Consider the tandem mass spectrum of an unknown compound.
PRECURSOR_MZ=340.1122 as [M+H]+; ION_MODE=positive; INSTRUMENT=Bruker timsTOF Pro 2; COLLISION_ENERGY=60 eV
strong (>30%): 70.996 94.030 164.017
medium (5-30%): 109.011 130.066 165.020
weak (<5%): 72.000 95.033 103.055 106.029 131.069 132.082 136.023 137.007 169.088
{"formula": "C18H17N3O2S", "smiles": "NC(=O)C1c2ccccc2CCN1Cc1csc(-c2ccoc2)n1"}
